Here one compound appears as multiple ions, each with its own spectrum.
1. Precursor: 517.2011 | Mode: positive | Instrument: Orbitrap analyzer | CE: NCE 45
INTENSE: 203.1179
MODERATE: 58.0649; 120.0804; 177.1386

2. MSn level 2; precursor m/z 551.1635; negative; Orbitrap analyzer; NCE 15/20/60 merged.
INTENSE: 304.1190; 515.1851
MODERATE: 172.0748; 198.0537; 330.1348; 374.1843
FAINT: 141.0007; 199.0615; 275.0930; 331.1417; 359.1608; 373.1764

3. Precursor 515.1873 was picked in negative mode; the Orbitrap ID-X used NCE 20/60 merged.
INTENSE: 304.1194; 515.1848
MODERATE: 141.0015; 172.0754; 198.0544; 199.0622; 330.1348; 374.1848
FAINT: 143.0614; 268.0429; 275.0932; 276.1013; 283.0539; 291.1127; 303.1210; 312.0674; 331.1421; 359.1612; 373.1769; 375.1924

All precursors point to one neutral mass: 516.1938 from 517.2011 as [M+H]+, 516.1941 from 551.1635 as [M+Cl]-, 516.1946 from 515.1873 as [M-H]-.
Q: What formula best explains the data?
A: C27H28N6O3S
Q: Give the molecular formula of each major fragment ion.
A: from the [M+Cl]- precursor, 515.1851 C27H27N6O3S-
Q: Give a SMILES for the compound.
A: CN1CCN(c2ccc(C(=O)Nc3cc(-c4cccc(NS(=O)(=O)c5ccccc5)c4)[nH]n3)cc2)CC1
Q: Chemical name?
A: bpr1j-097
